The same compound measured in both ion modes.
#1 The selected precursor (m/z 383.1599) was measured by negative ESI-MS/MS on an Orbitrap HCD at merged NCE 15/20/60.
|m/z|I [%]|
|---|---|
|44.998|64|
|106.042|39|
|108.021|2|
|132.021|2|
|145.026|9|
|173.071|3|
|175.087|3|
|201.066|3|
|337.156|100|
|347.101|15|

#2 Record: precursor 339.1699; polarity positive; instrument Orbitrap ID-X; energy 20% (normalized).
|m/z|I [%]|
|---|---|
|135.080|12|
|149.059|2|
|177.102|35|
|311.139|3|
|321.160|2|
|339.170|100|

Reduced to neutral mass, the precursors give 338.1617 from 383.1599 as [M+HCOO]-; 338.1626 from 339.1699 as [M+H]+.
{"formula": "C20H22N2O3", "fragments": "from the [M+HCOO]- precursor, 175.087 C10H11N2O-, 106.042 C7H6O-", "smiles": "O=C1CCCN1c1cccc(NC(=O)Cc2ccc(OCC)cc2)c1"}
